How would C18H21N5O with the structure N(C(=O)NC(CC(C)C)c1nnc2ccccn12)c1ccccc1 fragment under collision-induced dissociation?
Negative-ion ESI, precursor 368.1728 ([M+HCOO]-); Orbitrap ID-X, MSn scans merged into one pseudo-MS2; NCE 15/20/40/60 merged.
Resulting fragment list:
weak (up to 5%): 41.9984 [CNO-], 44.9977. medium (5 to 30%): 91.0302, 118.0411 [C6H4N3-], 322.1662 [C18H20N5O-]. strong (over 30%): 92.0505 [C6H6N-], 172.0390 [C8H4N4O-], 229.1091 [C12H13N4O-].
